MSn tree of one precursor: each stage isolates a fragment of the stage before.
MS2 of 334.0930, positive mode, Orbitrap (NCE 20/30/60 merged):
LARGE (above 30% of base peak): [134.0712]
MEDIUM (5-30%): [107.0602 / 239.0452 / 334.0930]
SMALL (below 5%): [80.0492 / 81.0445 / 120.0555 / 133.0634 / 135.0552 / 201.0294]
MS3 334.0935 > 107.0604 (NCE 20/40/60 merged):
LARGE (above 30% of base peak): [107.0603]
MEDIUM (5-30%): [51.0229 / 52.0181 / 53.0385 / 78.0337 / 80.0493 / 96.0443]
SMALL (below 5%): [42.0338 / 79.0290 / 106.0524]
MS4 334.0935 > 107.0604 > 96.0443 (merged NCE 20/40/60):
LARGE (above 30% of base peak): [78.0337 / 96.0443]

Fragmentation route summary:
C15H14F2N5S+ -(C9H7F2N3S)-> C6H7N2+
Ionized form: [M+H]+. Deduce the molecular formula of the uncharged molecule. C15H13F2N5S. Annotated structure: Fc1cc(F)c2nc(N(C)C3CN(c4cnccn4)C3)sc2c1.
